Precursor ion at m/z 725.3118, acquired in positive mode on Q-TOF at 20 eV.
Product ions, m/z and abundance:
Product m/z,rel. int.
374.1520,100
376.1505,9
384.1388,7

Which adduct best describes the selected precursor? [2M+Na]+. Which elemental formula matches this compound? C17H25N3O3S.
